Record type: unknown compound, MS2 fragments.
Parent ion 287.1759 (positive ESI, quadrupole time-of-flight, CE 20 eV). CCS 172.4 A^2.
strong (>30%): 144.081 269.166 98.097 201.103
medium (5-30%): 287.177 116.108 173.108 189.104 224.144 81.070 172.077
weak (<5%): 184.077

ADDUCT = [M+H]+
NEUTRAL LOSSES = H2O (water) to 269.166
FORMULA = C17H22N2O2
SMILES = C1(O)CCCC1CNC(=O)Cc1c[nH]c2c(C)cccc12
